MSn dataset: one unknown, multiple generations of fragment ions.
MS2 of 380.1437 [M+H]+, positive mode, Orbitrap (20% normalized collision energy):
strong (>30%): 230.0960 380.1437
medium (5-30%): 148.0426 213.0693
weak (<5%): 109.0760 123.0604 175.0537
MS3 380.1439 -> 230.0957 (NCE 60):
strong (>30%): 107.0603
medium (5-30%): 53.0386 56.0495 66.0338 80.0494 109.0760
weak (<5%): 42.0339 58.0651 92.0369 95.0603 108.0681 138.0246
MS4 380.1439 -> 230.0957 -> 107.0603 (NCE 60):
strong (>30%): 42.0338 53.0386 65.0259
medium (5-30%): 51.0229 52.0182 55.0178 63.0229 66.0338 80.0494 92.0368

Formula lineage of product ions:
C18H23FN3O3S+ -(C9H7FO)-> C9H16N3O2S+ -(C3H9NO2S)-> C6H7N2+
Empirical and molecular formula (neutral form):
C18H22FN3O3S
Which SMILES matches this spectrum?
Cn1cc(C2CS(=O)(=O)CCCN2C(=O)CCc2ccccc2F)cn1
